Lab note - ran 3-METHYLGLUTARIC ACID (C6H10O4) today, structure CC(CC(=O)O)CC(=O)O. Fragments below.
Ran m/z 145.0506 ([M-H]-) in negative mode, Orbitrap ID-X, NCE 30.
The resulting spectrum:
mzs = [101.0603, 83.0498, 145.0502]
intensities = [100, 10, 5]
ann = ["C5H9O2-", "C5H7O-", "C6H9O4-"]
